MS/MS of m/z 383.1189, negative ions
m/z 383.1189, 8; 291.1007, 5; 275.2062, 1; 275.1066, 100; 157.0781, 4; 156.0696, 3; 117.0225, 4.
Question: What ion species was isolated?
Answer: [M-H]-
Question: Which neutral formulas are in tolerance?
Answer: C19H20N4O3S (+1.5 ppm), C25H21O2P (-4.5 ppm), C10H25N8O2PS2 (-4.6 ppm), C14H18F2N8OS (-8.0 ppm); 133 CHNOPSFCl formulas within 10 ppm
Question: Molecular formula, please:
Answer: C19H20N4O3S
Question: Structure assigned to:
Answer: N-[4-(dimethylsulfamoyl)phenyl]-2,3-dimethylquinoxaline-6-carboxamide
Question: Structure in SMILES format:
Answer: c1cc(NC(=O)c2ccc3nc(C)c(C)nc3c2)ccc1S(=O)(=O)N(C)C
Question: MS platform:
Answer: Bruker timsTOF Pro 2
Question: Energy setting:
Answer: 40 eV
Question: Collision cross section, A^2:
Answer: 201.4
